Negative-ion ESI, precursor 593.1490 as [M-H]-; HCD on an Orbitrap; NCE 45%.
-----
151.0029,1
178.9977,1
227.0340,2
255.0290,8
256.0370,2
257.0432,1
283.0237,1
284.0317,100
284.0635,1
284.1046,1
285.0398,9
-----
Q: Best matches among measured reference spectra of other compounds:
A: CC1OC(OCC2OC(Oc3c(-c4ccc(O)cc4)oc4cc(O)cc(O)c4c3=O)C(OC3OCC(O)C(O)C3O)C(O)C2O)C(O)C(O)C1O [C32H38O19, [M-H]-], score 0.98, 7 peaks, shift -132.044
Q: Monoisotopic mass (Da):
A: 594.1585
Q: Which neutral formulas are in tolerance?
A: C24H34Cl2F2N6OS2 (-3.0 ppm), C27H30O15 (-3.7 ppm), C25H20F2N10O6 (+4.6 ppm); 451 CHNOPSFCl formulas within 5 ppm
Q: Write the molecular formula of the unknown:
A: C27H30O15
Q: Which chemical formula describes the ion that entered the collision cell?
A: C27H29O15-
Q: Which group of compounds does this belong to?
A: Phenylpropanoids and polyketides > Flavonoids > Flavonoid glycosides
Q: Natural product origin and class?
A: Shikimates and Phenylpropanoids > Flavonoids
Q: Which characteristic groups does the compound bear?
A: phenol; alcohol; glycoside; benzene ring
Q: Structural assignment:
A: CC1OC(OC2C(Oc3c(-c4ccc(O)cc4)oc4cc(O)cc(O)c4c3=O)OC(CO)C(O)C2O)C(O)C(O)C1O
Q: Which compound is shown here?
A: Kaempferol-3-glucorhamnoside
Q: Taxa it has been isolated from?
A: Ginkgo biloba, Clitoria ternatea, among others
